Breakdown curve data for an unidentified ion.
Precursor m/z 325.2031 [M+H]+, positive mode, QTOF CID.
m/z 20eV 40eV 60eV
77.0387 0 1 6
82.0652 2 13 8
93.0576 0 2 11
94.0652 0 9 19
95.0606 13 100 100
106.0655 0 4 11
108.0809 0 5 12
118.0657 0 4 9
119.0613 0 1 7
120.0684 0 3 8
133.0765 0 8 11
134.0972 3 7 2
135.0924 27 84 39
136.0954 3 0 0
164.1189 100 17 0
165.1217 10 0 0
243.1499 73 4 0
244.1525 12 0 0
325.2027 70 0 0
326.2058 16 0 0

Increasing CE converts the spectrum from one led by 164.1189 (C9H14N3+) to one led by 95.0606 (C5H7N2+).
FORMULA: C19H24N4O
SMILES: Cn1cc(C2CCCN2CC(=O)N2CCCc3ccccc32)cn1
